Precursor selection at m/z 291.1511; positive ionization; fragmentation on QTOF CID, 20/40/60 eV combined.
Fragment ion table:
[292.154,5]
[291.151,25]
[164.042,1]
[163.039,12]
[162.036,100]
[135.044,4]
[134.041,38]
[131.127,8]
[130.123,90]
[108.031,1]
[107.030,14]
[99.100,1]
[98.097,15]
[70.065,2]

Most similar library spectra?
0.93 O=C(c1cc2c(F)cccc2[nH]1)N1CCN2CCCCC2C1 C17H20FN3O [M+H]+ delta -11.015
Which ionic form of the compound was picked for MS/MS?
[M+H]+
Composition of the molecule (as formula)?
C16H19FN2O2
Major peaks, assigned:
162.036 C9H5FNO+, 134.041 C8H5FN+, 130.123 C7H16NO+, 98.097 C6H12N+
Characteristic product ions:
70.065 = pyrrolinium (proline/pyrrolidine immonium)
Structure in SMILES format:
COCC1(C)CCN(C(=O)c2c[nH]c3cccc(F)c23)C1
